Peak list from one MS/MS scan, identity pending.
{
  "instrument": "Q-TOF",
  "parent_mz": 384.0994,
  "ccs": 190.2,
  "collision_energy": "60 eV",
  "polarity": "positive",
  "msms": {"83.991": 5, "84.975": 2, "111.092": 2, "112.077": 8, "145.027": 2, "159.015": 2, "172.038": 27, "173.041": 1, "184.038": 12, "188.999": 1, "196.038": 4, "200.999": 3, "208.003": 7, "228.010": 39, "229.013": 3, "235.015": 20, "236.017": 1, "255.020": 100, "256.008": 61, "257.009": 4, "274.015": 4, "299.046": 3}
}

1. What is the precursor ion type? [M+H]+
2. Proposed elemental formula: C17H16F3N3O2S
3. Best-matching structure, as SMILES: C1CN(C(=O)c2csc(-c3cccc(C(F)(F)F)c3)n2)C(C)(C)C(=O)N1
